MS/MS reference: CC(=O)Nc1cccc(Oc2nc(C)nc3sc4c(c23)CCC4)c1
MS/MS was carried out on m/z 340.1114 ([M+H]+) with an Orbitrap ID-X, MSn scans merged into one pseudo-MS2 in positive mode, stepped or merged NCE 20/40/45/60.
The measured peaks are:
ProductMz	I	assignment
43.0178	9	C2H3O+
65.0385	35	C5H5+
92.0493	18	C6H6N+
110.0599	7	C6H8NO+
134.0599	10	C8H8NO+
152.0705	7	C8H10NO2+
175.0865	54
189.0480	26	C10H9N2S+
281.0744	37	C16H13N2OS+
298.1008	18	C16H16N3OS+
322.1006	27	C18H16N3OS+
340.1110	100	C18H18N3O2S+
